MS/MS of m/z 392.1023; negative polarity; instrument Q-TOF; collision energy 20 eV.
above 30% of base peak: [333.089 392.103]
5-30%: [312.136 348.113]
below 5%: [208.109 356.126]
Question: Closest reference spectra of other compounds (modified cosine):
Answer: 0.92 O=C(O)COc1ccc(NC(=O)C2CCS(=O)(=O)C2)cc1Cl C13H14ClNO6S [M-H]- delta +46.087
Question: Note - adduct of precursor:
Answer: [M-H]-
Question: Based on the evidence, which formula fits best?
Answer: C18H20ClN3O5
Question: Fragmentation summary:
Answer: 348.113 C17H19ClN3O3-, 312.136 C17H18N3O3-
Question: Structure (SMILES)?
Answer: Cc1cc(C(=O)Nc2ccc(OCC(=O)O)c(Cl)c2)n(C2CCOCC2)n1
